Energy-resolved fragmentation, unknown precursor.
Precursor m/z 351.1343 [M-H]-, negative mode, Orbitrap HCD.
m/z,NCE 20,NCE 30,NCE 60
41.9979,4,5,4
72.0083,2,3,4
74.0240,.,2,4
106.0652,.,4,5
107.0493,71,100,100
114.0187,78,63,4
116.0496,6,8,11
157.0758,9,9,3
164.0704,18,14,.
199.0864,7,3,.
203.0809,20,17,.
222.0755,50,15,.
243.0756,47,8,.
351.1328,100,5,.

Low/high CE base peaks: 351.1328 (C20H19N2O4-) / 107.0493 (C7H7O-).
Question: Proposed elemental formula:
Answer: C20H20N2O4
Question: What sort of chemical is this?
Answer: Carboxylic acids and derivatives / Amino acids, peptides, and analogues
Question: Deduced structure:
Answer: Cc1ccccc1OCC(=O)NC(Cc1c[nH]c2ccccc12)C(=O)O
